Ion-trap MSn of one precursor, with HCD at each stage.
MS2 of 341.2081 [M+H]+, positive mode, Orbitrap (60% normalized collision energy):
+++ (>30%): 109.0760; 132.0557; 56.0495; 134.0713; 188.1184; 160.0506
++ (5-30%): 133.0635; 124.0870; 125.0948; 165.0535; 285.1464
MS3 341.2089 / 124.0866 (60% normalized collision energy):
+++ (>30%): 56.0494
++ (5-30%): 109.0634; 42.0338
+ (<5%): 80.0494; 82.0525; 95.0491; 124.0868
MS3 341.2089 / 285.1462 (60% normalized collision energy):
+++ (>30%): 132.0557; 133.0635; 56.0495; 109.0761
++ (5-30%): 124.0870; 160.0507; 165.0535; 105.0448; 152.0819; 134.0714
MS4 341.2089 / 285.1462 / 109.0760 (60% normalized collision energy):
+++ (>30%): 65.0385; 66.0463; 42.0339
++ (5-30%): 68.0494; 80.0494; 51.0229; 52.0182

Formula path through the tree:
C18H25N6O+, minus C12H15N3O gives C6H10N3+
C18H25N6O+, minus C4H8 gives C14H17N6O+, minus C8H8N4O gives C6H9N2+
FORMULA: C18H24N6O
SMILES: CCC(C)n1ncc2c(C(=O)Nc3c(C)nn(C)c3C)cc(C)nc21
